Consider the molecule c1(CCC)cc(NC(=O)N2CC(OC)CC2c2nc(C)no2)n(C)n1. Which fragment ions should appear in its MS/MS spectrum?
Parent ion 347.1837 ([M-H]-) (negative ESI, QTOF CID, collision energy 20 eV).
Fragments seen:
-----
109.041:100 = C5H5N2O-
141.067:57 = C6H9N2O2-
169.064:2
182.094:11 = C8H12N3O2-
231.125:3 = C12H15N4O-
263.153:5 = C13H19N4O2-
347.184:25 = C16H23N6O3-
-----
Ion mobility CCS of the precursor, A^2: 192.7
